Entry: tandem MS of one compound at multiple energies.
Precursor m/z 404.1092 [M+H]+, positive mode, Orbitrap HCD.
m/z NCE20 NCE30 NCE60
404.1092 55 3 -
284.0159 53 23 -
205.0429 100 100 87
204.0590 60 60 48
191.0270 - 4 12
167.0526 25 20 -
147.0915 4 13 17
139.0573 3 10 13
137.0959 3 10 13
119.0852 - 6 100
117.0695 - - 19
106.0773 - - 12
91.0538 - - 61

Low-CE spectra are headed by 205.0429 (C10H9N2OS+); high-CE spectra are headed by 119.0852 (C9H11+).
Give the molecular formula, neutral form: C19H21N3O3S2
Structure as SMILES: c1(C)cc(S(=O)(=O)NCCn2nc(-c3cccs3)ccc2=O)c(C)cc1C
